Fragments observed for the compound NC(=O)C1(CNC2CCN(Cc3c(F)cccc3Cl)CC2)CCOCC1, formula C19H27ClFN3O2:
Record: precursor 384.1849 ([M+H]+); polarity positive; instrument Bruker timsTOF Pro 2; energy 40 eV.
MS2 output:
84.0807, int 31 C5H10N+
140.1082, int 26 C8H14NO+
143.0064, int 927 C7H5ClF+
172.0327, int 61 C8H8ClFN+
198.0488, int 444 C10H10ClFN+
224.0642, int 54 C12H12ClFN+
226.0799, int 1000 C12H14ClFN+
255.1065, int 57 C13H17ClFN2+
384.1846, int 52 C19H28ClFN3O2+
